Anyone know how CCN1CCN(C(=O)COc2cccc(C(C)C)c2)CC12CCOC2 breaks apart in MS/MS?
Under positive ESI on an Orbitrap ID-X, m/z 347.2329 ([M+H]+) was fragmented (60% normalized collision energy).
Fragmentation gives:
55.0540 (388, C4H7+), 56.0493 (142, C3H6N+), 71.0726 (342, C4H9N+), 83.0488 (999, C5H7O+), 98.0598 (104, C5H8NO+), 113.0833 (109, C6H11NO+)
